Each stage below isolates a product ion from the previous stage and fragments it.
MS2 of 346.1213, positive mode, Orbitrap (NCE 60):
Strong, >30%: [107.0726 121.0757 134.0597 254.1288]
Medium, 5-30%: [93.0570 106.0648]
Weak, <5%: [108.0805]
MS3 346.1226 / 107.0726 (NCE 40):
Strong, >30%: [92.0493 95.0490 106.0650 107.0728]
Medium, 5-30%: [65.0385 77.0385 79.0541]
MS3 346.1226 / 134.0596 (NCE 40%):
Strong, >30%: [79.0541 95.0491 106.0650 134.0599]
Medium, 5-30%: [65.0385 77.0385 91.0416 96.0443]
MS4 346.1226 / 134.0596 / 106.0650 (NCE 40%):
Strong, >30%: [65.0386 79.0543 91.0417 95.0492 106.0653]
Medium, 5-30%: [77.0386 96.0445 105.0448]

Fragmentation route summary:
C17H20N3O3S+, minus C10H11N2O3S gives C7H9N+
C17H20N3O3S+, minus C9H12N2O2S gives C8H8NO+, minus CO gives C7H8N+
Adduct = [M+H]+
Formula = C17H19N3O3S
Smiles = Cc1ccc(CC(=O)Nc2cccc(N3CCCS3(=O)=O)c2)cn1
